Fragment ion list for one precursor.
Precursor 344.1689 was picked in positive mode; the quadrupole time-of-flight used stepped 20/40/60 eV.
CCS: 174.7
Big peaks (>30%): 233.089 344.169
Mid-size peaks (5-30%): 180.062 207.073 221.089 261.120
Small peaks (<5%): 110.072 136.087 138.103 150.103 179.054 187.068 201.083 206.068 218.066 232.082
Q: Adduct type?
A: [M+H]+
Q: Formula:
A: C18H19F2N5
Q: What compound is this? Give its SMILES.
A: Cc1cc(N2CCCC(c3nncn3C)C2)c2ccc(F)c(F)c2n1
Q: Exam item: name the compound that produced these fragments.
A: 7,8-difluoro-2-methyl-4-[3-(4-methyl-4H-1,2,4-triazol-3-yl)piperidin-1-yl]quinoline
